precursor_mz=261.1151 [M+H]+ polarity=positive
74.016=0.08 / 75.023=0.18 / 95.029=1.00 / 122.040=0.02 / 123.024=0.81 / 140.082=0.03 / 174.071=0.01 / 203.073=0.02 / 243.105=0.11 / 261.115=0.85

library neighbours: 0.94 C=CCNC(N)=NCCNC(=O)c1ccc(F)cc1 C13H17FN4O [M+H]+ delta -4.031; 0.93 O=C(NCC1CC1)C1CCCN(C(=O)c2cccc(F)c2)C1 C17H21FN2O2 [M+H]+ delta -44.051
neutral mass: 260.1073
candidate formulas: C13H13FN4O (+1.9 ppm), C11H18FN2O2P (-4.5 ppm), C12H18ClFN2O (-5.2 ppm), C13H16N4S (-6.7 ppm), C8H19F2N2O3P (-8.9 ppm); 19 CHNOPSFCl formulas within 10 ppm
formula: C13H13FN4O
fragments: 243.105 C13H12FN4+, 123.024 C7H4FO+, 95.029 C6H4F+, 75.023 C6H3+
smiles: O=C(Nc1nnc(C)n1C1CC1)c1cccc(F)c1
name: N-(4-cyclopropyl-5-methyl-4H-1,2,4-triazol-3-yl)-3-fluorobenzamide
instrument: Bruker timsTOF Pro 2
collision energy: 20/40/60 eV combined
ccs: 156.4
